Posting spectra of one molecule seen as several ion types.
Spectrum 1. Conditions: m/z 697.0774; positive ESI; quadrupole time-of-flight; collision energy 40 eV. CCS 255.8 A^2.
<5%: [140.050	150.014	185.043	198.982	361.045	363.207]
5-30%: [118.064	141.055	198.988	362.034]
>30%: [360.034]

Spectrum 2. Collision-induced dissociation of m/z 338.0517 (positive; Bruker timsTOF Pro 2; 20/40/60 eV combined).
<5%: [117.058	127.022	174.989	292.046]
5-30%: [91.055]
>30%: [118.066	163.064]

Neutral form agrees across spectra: 337.0441 from 697.0774 as [2M+Na]+; 337.0444 from 338.0517 as [M+H]+.
formula: C15H15NO4S2
fragments: from the [M+H]+ precursor, 174.989 C6H7O2S2+, 118.066 C8H8N+, 91.055 C7H7+
smiles: Cc1cc(S(=O)(=O)N2c3ccccc3CC2C(=O)O)sc1C
name: 1-[(4,5-dimethylthiophen-2-yl)sulfonyl]-2,3-dihydro-1H-indole-2-carboxylic acid
